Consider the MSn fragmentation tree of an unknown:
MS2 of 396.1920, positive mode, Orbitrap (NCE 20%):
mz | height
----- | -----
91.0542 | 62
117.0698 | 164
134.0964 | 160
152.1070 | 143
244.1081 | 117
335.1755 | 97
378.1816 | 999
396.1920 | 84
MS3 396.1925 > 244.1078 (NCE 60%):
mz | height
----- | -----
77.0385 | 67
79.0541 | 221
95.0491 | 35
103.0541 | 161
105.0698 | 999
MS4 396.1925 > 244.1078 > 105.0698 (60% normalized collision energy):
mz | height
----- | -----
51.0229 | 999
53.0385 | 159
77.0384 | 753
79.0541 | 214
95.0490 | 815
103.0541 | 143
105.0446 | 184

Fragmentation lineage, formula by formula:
C22H26N3O4+ -(C9H12O2)-> C13H14N3O2+ -(C5H5N3O2)-> C8H9+
Q: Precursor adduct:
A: [M+H]+
Q: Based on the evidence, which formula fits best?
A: C22H25N3O4
Q: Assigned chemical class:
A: Organoheterocyclic compounds > Azolidines
Q: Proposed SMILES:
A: O=C(CC1NC(=O)N(CCc2ccccc2)C1=O)NC(CO)Cc1ccccc1
